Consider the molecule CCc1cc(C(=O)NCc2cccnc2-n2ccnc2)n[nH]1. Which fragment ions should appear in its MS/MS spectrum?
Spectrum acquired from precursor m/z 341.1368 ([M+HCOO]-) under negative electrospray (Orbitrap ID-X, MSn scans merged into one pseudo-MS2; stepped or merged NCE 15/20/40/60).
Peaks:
over 30%: [295.1319 227.0939 144.0567 93.0459 67.0301]
5 to 30%: [199.0625 120.0568 117.0459 95.0615 50.0035 41.9984 40.0191]
up to 5%: [277.1207 172.0516 150.0672 80.0380 44.9978]
